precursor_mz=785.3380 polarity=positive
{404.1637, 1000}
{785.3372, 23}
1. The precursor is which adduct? [2M+Na]+
2. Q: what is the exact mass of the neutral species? 381.1740
3. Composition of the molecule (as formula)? C23H24FNO3
4. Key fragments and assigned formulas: 404.1637 C23H24FNNaO3+
5. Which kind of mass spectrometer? Bruker timsTOF Pro 2
6. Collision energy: 20 eV
7. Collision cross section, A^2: 280.1
